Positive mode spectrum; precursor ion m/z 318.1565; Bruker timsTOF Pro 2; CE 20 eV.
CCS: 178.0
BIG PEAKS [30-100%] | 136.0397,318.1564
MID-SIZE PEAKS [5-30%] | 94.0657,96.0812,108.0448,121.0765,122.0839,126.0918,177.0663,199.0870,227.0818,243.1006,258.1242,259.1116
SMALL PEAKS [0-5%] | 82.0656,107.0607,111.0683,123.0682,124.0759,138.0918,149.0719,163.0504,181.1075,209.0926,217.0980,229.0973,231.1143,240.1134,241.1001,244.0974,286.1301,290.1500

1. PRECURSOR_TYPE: [M+H]+
2. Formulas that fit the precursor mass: C15H19N5O3 (+1.4 ppm), C10H22F3N5OS (-1.6 ppm), C15H27NO2S2 (+2.8 ppm), C15H19F4N3 (-7.2 ppm); 31 CHNOPSFCl formulas within 10 ppm
3. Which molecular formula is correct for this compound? C15H19N5O3
4. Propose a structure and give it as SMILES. COC1CN(C(=O)c2cc(C)nc(O)c2)CC1c1cn(C)nn1
